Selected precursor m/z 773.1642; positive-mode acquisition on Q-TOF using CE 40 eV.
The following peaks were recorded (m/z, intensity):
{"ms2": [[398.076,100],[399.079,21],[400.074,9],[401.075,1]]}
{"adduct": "[2M+Na]+", "formula": "C15H16F3N3O3S"}
